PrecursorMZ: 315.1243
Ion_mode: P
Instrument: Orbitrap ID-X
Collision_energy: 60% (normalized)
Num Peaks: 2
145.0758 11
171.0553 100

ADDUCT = [M+H]+
NEUTRAL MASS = 314.1168
FORMULA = C19H14N4O
RDBE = 15
CLASS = Quinolines and derivatives
NAME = 1,3-Di-6-quinolylurea
SMILES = O=C(Nc1ccc2ncccc2c1)Nc1ccc2ncccc2c1
